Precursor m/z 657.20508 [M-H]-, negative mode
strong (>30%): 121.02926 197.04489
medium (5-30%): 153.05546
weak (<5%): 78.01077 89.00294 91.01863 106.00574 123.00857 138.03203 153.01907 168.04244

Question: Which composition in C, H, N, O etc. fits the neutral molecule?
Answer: C29H38O17
Question: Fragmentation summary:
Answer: 197.04489 C9H9O5-; 153.05546 C8H9O3-; 138.03203 C7H6O3-; 121.02926 C7H5O2-
Question: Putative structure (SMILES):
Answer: COc1cc(C(=O)OCC2(O)COC(OCC3OC(Oc4c(OC)cc(CO)cc4OC)C(O)C(O)C3O)C2O)cc(OC)c1O
Question: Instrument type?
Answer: Orbitrap ID-X
Question: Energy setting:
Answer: stepped or merged NCE 20/30/60
